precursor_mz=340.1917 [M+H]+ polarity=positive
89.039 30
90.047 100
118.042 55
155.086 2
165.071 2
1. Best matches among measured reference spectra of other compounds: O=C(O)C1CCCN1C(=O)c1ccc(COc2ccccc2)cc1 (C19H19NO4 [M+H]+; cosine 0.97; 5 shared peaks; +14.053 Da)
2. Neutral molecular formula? C21H25NO3
3. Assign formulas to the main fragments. 118.042 C8H6O+, 90.047 C7H6+, 89.039 C7H5+
4. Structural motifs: amide; alcohol; benzene ring
5. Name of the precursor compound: {1-[4-(phenoxymethyl)benzoyl]azepan-3-yl}methanol
6. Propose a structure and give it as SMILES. O=C(c1ccc(COc2ccccc2)cc1)N1CCCCC(CO)C1
7. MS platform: Bruker timsTOF Pro 2
8. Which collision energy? 60 eV
9. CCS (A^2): 187.3
